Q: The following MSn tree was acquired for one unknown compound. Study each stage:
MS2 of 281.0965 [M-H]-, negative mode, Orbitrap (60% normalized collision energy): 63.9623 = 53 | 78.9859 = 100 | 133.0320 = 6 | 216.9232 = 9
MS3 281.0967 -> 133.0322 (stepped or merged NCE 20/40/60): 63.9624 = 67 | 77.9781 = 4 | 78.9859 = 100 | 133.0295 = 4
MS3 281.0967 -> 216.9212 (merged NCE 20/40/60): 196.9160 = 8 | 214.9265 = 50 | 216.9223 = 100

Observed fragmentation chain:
C13H17N2O3S- -(C8H8N2O)-> C5H9O2S-
- What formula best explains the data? C13H18N2O3S
- Enter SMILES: CC(NC(=O)C1(S(C)(=O)=O)CCC1)c1cccnc1
